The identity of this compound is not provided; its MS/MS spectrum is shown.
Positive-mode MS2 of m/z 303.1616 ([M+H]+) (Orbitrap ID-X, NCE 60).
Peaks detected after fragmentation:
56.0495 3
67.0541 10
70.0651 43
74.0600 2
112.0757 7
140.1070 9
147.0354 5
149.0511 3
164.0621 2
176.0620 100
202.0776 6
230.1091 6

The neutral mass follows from [M+H]+ as 303.1616 - 1.0073 = 302.1543 Da.
Mass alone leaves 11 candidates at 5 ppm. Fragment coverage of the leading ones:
C16H19FN4O +0.1 ppm, 100%
C8H23FN6O3S +2.3 ppm, 82%
C13H20F2N4O2 -3.7 ppm, 38%
C19H18N4 +3.9 ppm, 87%
C11H19F5N4 +4.4 ppm, 32%
Note: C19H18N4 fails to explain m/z 140.1070, but C16H19FN4O accounts for it as C8H14NO+.
Result: C16H19FN4O explains the most MS/MS signal at +0.1 ppm, RDBE 9.
Main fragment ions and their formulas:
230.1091 C13H13FN3+, loss of C3H7NO
202.0776 C11H9FN3+, loss of C5H11NO
176.0620 C9H7FN3+, loss of C7H13NO
140.1070 C8H14NO+, loss of C8H6FN3
112.0757 C6H10NO+, loss of C10H10FN3
70.0651 C4H8N+, loss of C12H12FN3O
67.0541 C5H7+, loss of C11H13FN4O
ID: C1CN(c2ncnc3cc(F)ccc23)CCC1N(C)C(C)=O  FORMULA: C16H19FN4O
